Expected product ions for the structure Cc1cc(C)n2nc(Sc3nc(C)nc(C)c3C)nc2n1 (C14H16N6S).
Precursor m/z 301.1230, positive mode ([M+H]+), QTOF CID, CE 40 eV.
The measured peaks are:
>30%: 201.114; 242.141; 228.125; 227.130; 184.088; 160.087
5-30%: 186.093; 161.094; 185.094; 149.083 [C7H9N4+]; 187.098; 136.088; 107.061 [C6H7N2+]; 154.056 [C7H10N2S+]; 188.095; 226.121; 181.055 [C7H9N4S+]; 108.068 [C6H8N2+]; 121.076 [C7H9N2+]; 153.048 [C7H9N2S+]
Collision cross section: 174.6
